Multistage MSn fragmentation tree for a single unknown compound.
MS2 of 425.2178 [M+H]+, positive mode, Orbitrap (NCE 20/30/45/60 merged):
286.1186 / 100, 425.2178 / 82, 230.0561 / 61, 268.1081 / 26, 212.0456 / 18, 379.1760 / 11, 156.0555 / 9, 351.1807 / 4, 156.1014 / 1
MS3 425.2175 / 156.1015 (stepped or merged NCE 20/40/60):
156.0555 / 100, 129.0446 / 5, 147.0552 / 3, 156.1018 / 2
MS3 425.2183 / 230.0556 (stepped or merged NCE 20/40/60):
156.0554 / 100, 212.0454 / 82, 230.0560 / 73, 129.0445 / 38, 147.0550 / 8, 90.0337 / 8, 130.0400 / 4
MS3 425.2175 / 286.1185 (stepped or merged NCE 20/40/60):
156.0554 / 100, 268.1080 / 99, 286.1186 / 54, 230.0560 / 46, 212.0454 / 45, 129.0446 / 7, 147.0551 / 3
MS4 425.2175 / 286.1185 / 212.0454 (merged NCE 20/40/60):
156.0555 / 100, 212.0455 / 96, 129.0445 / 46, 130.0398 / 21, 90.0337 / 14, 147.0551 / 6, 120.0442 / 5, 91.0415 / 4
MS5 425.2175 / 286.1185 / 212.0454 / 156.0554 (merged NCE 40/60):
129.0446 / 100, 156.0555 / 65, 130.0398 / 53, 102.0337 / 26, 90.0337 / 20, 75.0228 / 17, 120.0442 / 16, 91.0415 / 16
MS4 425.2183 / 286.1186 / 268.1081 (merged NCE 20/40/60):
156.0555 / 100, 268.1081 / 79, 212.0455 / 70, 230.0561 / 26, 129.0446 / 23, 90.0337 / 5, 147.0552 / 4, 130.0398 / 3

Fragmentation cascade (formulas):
C23H29N4O4+, minus C15H15N3O2 gives C8H14NO2+
Suggest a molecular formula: C23H28N4O4. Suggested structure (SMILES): CCOC(=O)C1CCCN(C(=O)c2cc3c(=O)n(CC(C)C)c4ccccc4n3n2)C1. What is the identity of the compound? ETHYL 1-[5-(2-METHYLPROPYL)-4-OXO-4H,5H-PYRAZOLO[1,5-A]QUINOXALINE-2-CARBONYL]PIPERIDINE-3-CARBOXYLATE.
